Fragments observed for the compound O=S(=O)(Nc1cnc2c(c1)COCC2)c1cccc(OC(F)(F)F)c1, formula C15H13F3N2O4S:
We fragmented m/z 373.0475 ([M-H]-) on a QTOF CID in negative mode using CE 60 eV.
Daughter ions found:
mz:84.9898 ab:1.00; mz:90.0339 ab:0.03; mz:117.0455 ab:0.08; mz:119.0609 ab:0.57; mz:148.0643 ab:0.03; mz:149.0715 ab:0.46; mz:166.0662 ab:0.03; mz:178.0533 ab:0.04; mz:179.0619 ab:0.03; mz:191.0624 ab:0.03; mz:192.0668 ab:0.03; mz:193.0770 ab:0.07; mz:204.0689 ab:0.04; mz:205.0063 ab:0.02; mz:205.0764 ab:0.04; mz:224.9833 ab:0.10; mz:343.0383 ab:0.03
Collision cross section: 178.4
